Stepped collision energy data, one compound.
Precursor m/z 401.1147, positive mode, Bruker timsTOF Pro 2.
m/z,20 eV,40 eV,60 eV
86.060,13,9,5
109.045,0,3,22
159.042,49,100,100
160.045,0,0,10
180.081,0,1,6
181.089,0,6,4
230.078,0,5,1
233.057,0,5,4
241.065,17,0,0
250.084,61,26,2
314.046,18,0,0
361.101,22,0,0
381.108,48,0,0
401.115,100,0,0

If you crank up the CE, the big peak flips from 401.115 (C18H20F3N2O3S+) to 159.042 (C8H6F3+).
Question: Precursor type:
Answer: [M+H]+
Question: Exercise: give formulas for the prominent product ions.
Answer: 381.108 C18H19F2N2O3S+; 361.101 C18H18FN2O3S+; 314.046 C14H11F3NO2S+; 250.084 C14H11F3N+; 159.042 C8H6F3+; 109.045 C7H6F+; 86.060 C4H8NO+
Question: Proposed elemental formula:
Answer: C18H19F3N2O3S
Question: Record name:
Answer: 3-(morpholine-4-sulfonyl)-N-{[4-(trifluoromethyl)phenyl]methyl}aniline
Question: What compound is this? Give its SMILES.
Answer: O=S(=O)(c1cccc(NCc2ccc(C(F)(F)F)cc2)c1)N1CCOCC1
